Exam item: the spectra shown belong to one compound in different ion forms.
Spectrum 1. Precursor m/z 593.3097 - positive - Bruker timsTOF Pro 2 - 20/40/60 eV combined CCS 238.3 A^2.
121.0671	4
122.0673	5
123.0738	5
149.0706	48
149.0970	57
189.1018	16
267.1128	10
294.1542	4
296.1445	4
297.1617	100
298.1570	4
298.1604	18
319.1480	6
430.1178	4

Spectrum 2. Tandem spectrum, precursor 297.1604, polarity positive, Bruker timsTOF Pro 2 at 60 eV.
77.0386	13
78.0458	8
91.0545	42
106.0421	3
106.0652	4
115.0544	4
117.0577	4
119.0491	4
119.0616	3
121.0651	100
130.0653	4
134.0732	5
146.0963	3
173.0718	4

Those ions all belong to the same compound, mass 296.1512 from 593.3097 as [2M+H]+, 296.1531 from 297.1604 as [M+H]+.
1. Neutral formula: C18H20N2O2
2. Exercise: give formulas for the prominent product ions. from the [M+H]+ precursor, 134.0732 C9H10O+; 121.0651 C8H9O+; 91.0545 C7H7+; 78.0458 C6H6+; 77.0386 C6H5+
3. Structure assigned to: 6-{[1-(4-methoxyphenyl)propyl]amino}-2,3-dihydro-1H-isoindol-1-one
4. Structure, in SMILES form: N(c1ccc2c(c1)C(=O)NC2)C(CC)c1ccc(OC)cc1
